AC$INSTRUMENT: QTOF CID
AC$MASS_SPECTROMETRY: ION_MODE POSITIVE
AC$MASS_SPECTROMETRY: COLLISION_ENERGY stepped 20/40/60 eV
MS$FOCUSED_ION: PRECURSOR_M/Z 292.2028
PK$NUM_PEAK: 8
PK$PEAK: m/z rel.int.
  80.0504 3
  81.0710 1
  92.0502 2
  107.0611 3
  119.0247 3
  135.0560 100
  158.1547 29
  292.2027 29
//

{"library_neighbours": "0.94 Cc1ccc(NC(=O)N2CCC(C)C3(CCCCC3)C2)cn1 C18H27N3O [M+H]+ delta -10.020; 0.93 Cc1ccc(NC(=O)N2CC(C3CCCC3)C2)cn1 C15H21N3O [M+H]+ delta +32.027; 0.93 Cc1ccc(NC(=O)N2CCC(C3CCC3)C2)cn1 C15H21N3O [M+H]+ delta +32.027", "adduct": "[M+H]+", "neutral_mass": "291.1947", "formula": "C16H25N3O2", "smiles": "CCCN(CC1CCCCO1)C(=O)Nc1cncc(C)c1"}
